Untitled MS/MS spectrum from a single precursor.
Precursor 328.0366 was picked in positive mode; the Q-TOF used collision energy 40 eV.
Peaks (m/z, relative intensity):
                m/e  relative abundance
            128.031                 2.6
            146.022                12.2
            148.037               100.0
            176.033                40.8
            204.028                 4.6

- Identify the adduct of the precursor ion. [M+H]+
- What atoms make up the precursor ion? C13H9F3N3O2S+
- Product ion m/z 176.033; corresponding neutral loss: C6H4N2OS
- Which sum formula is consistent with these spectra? C13H8F3N3O2S
- Molecular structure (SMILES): O=c1ccc(C(F)(F)F)cn1Cc1nc(-c2ccsc2)no1
- What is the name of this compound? 1-{[3-(thiophen-3-yl)-1,2,4-oxadiazol-5-yl]methyl}-5-(trifluoromethyl)-1,2-dihydropyridin-2-one
